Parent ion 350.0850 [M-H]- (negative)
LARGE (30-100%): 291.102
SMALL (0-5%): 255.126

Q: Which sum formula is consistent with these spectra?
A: C15H18ClN5OS
Q: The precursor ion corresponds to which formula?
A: C15H17ClN5OS-
Q: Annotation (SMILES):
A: O=C(CN1CCCN(c2ccccc2Cl)CC1)Nc1nncs1
Q: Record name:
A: 2-[4-(2-chlorophenyl)-1,4-diazepan-1-yl]-N-(1,3,4-thiadiazol-2-yl)acetamide
Q: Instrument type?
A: Bruker timsTOF Pro 2
Q: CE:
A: 40 eV
Q: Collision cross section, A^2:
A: 181.4
